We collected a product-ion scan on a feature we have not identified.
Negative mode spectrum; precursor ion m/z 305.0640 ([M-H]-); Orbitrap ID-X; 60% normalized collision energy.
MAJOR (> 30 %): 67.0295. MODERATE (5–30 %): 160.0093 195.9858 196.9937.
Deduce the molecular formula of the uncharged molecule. C14H15ClN4S. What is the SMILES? Cc1cc(Cl)cc2sc(NCCCn3ccnc3)nc12.
